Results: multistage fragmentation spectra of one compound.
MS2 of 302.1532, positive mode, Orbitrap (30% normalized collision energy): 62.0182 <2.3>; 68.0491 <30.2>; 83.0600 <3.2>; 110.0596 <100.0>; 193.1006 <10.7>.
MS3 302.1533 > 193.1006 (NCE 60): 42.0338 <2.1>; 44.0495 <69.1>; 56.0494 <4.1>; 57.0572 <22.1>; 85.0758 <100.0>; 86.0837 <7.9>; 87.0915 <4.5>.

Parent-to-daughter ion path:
C13H24N3O3S+ -(C6H7NO)-> C7H17N2O2S+
Adduct	[M+H]+
Formula	C13H23N3O3S
Smiles	O=S(=O)(CCC)N1CCN(Cc2c(C)noc2C)CC1
